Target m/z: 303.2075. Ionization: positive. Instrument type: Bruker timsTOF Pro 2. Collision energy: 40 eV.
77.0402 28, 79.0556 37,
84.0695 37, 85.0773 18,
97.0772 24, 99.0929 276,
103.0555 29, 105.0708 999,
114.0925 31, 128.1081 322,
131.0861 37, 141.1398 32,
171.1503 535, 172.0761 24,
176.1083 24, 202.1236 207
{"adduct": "[M+H]+", "formula": "C18H26N2O2", "diagnostic_ions": "77.0402 = phenyl", "smiles": "Cc1ccc(CC(=O)N2CCN(CC3(C)COC3)CC2)cc1", "name": "1-{4-[(3-methyloxetan-3-yl)methyl]piperazin-1-yl}-2-(4-methylphenyl)ethan-1-one"}
